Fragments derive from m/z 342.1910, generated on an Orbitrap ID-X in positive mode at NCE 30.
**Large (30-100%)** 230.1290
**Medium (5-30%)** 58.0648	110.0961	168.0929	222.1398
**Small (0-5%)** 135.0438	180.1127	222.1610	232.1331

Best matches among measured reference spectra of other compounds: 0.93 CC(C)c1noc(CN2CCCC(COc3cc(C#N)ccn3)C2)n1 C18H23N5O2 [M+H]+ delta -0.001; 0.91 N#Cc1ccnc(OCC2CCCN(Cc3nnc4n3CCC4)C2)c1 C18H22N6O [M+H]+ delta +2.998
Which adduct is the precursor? [M+H]+
Exact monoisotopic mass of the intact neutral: 341.1852
Neutral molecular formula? C18H23N5O2
Interpreted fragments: 58.0648 C3H8N+
Q: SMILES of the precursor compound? CCc1ccc(C(=O)NCc2nc(OC)nc(N3CCCC3)n2)cc1
